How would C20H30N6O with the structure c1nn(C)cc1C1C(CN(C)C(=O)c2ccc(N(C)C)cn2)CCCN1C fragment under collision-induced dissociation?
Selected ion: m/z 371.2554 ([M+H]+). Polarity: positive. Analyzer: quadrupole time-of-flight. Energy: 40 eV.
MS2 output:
+ <5%: 312.2174 / 108.0818 [C7H10N+] / 353.2444 [C20H29N6+] | ++ 5-30%: 121.0768 [C7H9N2+] / 192.1499 [C11H18N3+] / 95.0610 [C5H7N2+] / 192.1139 [C10H14N3O+] / 110.0974 [C7H12N+] / 161.1083 [C10H13N2+] | +++ >30%: 149.0719 [C8H9N2O+] / 135.0927 [C8H11N2+]
